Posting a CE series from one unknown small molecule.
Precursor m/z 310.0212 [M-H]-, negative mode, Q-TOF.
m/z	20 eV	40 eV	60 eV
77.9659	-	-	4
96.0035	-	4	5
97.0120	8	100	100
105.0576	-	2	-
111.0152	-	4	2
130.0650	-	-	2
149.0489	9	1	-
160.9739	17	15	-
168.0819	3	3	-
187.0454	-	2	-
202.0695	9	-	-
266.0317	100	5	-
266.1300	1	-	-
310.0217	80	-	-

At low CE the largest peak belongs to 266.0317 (C12H12NO2S2-); by high CE, 97.0120 (C5H5S-) is largest.
{"fragments": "266.0317 C12H12NO2S2-, 160.9739 C5H5O2S2-, 97.0120 C5H5S-", "formula": "C13H13NO4S2", "smiles": "Cc1ccc(S(=O)(=O)Nc2c(C)cccc2C(=O)O)s1"}
